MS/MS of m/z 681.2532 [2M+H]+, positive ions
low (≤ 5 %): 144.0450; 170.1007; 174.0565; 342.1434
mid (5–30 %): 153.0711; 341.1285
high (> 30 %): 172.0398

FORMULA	C19H17FN2O3
SMILES	c12ccccc1c(=O)[nH]cc2C(=O)NCCc1ccc(F)c(OC)c1
NAME	N-[2-(4-fluoro-3-methoxyphenyl)ethyl]-1-oxo-1,2-dihydroisoquinoline-4-carboxamide
INSTRUMENT	Bruker timsTOF Pro 2
COLLISION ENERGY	60 eV
CCS	234.2
